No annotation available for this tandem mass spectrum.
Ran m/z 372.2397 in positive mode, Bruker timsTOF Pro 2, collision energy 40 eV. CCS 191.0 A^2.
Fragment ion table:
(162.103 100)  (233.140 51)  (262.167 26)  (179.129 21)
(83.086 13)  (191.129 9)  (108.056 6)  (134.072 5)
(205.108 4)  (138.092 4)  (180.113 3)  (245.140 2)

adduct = [M+H]+
neutral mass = 371.2321
precursor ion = C20H30N5O2+
formula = C20H29N5O2
smiles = O=C(NC1CCCN(c2cccnn2)C1)C1CN(C(=O)C2CCCCC2)C1
